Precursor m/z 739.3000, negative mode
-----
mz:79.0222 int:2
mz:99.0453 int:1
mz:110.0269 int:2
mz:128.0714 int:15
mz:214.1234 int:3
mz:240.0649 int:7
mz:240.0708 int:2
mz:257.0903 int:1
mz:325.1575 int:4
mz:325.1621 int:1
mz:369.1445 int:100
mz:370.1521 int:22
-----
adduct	[2M-H]-
neutral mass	370.1529
formula	C20H22N2O5
smiles	C1C(C(=O)O)CCCN1C(=O)C(Cc1ccccc1)NC(=O)c1ccco1
instrument	Bruker timsTOF Pro 2
collision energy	stepped 20/40/60 eV
ccs	264.2
